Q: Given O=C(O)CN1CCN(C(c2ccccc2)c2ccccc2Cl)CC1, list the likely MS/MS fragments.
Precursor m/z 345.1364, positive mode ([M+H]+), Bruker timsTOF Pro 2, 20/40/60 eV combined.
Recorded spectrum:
165.0708,57
166.0784,58
201.0477,100
Ion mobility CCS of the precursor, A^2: 179.5
